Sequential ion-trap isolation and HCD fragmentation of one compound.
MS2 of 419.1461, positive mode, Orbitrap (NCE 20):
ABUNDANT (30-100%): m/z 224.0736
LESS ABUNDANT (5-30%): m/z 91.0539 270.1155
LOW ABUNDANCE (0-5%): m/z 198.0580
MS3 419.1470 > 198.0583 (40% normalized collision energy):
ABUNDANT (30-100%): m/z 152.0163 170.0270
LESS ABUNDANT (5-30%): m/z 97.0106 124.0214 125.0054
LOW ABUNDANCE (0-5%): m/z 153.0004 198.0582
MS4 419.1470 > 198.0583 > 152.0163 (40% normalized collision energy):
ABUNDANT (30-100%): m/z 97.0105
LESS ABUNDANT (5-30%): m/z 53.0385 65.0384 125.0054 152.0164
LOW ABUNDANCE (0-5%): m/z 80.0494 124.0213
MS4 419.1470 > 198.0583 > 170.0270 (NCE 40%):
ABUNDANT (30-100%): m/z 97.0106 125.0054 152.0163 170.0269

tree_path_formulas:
C21H27N2O3S2+ -(C12H15NOS)-> C9H12NO2S+ -(C2H6O)-> C7H6NOS+
C21H27N2O3S2+ -(C12H15NOS)-> C9H12NO2S+ -(C2H4)-> C7H8NO2S+
What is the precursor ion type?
[M+H]+
Suggest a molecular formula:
C21H26N2O3S2
Structure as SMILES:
CCOC(=O)c1c(NC(=S)NCc2ccccc2)sc2c1CC(C)(CC)OC2
Can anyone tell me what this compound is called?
ethyl 2-(benzylcarbamothioylamino)-5-ethyl-5-methyl-4,7-dihydrothieno[2,3-c]pyran-3-carboxylate
